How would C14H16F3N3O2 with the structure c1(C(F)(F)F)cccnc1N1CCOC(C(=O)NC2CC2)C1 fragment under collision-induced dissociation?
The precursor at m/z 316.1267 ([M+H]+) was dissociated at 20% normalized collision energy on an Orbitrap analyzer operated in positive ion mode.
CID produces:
189.063 (8), 213.083 (7), 231.074 (100), 239.063 (4), 259.068 (14), 296.120 (5), 316.127 (92)
